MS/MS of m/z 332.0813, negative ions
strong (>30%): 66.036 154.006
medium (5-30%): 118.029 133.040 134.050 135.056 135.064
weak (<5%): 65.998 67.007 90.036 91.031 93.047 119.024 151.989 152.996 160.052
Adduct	[M-H]-
Formula	C16H16ClN3O3
Fragments	154.006 C7H5ClNO-, 135.056 C7H7N2O-, 133.040 C7H5N2O-
Groups	amide, methoxy, benzene ring, pyrimidine, aryl chloride
Smiles	COc1ccc(CNC(=O)c2cc(=O)[nH]c(C3CC3)n2)cc1Cl
Instrument	Bruker timsTOF Pro 2
Collision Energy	60 eV
Ccs	189.8
